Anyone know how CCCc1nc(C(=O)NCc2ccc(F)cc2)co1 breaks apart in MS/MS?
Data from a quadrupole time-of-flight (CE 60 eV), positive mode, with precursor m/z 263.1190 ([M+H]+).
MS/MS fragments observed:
83.0298[0.46], 89.0387[0.05], 109.0452[1.00]
CCS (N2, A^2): 163.8
